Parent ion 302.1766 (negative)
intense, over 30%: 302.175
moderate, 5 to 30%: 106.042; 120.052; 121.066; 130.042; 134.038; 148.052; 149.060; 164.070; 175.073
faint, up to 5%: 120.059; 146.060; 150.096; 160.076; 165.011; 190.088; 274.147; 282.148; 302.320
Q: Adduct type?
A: [M-H]-
Q: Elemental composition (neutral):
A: C18H25NO3
Q: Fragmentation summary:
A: 164.070 C9H10NO2-; 149.060 C9H9O2-; 148.052 C9H8O2-; 121.066 C8H9O-; 106.042 C7H6O-
Q: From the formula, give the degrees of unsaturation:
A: 7
Q: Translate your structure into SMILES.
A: CCc1ccc(C(=O)N2CCC(C3CCOCC3)C2)c(O)c1
Q: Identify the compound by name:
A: 5-ethyl-2-[3-(oxan-4-yl)pyrrolidine-1-carbonyl]phenol
Q: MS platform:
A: Bruker timsTOF Pro 2
Q: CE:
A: 40 eV
Q: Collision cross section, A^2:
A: 251.9
